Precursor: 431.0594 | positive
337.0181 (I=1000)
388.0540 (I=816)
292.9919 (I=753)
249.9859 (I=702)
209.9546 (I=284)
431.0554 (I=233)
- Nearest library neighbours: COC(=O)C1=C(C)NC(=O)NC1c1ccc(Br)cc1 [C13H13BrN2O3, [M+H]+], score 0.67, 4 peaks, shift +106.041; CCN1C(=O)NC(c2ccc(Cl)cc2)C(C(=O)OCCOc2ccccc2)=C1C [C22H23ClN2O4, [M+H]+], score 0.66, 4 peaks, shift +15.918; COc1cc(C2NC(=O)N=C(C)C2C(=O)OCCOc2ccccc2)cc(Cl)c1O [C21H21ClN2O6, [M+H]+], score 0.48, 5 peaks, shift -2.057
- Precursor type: [M+H]+
- What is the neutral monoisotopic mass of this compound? 430.0528
- Which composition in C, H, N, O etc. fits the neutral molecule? C20H19BrN2O4
- Note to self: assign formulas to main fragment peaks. 388.0540 C19H19BrNO3+, 337.0181 C14H14BrN2O3+, 292.9919 C12H10BrN2O2+
- In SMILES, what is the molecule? CC1=C(C(=O)OCCOc2ccccc2)C(c2ccc(Br)cc2)NC(=O)N1
- Which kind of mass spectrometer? Orbitrap ID-X
- Which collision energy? NCE 20
